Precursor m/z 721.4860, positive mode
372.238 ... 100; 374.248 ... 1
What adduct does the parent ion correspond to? [2M+Na]+. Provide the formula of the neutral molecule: C18H31N5O2. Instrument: Bruker timsTOF Pro 2. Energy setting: 40 eV. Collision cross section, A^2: 282.6.
